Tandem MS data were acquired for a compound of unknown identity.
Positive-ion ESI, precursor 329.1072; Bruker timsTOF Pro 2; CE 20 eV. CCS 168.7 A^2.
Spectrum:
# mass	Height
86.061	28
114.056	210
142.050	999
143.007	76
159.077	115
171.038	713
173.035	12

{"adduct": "[M+H]+", "neutral_mass": "328.0990", "precursor_ion": "C15H19ClFN2O3+", "fragments": "171.038 C9H9ClF+; 159.077 C6H11N2O3+; 142.050 C6H8NO3+; 114.056 C5H8NO2+", "formula": "C15H18ClFN2O3", "rdbe": "7", "groups": "amide; lactam; benzene ring; morpholine; aryl fluoride; aryl chloride", "smiles": "CC(C)(NC(=O)CN1CCOCC1=O)c1cccc(Cl)c1F"}
